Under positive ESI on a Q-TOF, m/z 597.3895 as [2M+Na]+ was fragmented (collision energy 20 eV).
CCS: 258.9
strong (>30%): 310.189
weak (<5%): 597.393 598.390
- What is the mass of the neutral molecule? 287.1998
- Suggest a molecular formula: C17H25N3O
- Formula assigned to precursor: C34H50N6NaO2+
